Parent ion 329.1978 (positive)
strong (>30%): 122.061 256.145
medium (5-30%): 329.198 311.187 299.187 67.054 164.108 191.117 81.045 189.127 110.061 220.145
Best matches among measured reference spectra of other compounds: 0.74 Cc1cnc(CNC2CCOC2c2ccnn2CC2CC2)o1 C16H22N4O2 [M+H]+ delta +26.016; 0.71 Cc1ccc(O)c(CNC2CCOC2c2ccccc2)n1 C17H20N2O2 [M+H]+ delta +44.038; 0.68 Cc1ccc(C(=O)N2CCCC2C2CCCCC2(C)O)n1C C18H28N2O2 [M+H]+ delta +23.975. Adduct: [M+H]+. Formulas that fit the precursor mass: C9H26FN8O2P (+1.5 ppm), C18H24N4O2 (+1.8 ppm), C15H30F2O3S (+6.6 ppm); 29 CHNOPSFCl formulas within 10 ppm. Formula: C18H24N4O2. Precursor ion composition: C18H25N4O2+. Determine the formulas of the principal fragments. 311.187 C18H23N4O+, 299.187 C17H23N4O+, 256.145 C15H18N3O+, 164.108 C10H14NO+, 122.061 C7H8NO+. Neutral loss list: H2O (water) to 311.187; CH2O (formaldehyde) to 299.187. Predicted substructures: secondary amine; pyrazole. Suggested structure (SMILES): c1cc(C2OCCC2NCc2ncc(C3CC3)o2)n(CC2CC2)n1. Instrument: Bruker timsTOF Pro 2. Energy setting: 20/40/60 eV combined. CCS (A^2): 180.2.
